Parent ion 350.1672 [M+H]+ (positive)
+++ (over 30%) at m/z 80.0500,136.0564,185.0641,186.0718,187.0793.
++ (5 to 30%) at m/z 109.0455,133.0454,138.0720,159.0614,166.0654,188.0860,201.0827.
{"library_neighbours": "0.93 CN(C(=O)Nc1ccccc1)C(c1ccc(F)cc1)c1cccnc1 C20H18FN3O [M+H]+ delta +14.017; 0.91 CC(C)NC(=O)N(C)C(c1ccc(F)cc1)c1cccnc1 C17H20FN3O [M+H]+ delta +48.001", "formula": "C21H20FN3O", "fragments": "187.0793 C12H10FN+, 186.0718 C12H9FN+, 185.0641 C12H8FN+, 136.0564 C8H7FN+, 80.0500 C5H6N+", "diagnostic_ions": "109.0455 = fluorobenzyl", "rdbe": "13", "groups": "urea, benzene ring, pyridine, aryl fluoride", "smiles": "c1cc(C(c2cccnc2)N(C)C(=O)Nc2ccccc2C)ccc1F", "instrument": "Bruker timsTOF Pro 2", "collision_energy": "60 eV", "ccs": "188.6"}
